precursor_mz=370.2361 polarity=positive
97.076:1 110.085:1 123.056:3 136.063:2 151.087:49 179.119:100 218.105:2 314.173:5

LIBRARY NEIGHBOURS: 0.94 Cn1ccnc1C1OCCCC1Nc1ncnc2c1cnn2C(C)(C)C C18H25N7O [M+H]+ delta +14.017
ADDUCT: [M+H]+
FORMULA: C19H27N7O
FRAGMENTS: 314.173 C15H20N7O+; 179.119 C10H15N2O+; 151.087 C8H11N2O+
SMILES: CCn1ccnc1C1OCCCC1Nc1ncnc2c1cnn2C(C)(C)C
NAME: 1-tert-butyl-N-[(2S,3S)-2-(1-ethyl-1H-imidazol-2-yl)oxan-3-yl]-1H-pyrazolo[3,4-d]pyrimidin-4-amine
INSTRUMENT: Bruker timsTOF Pro 2
COLLISION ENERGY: 40 eV
CCS: 195.3
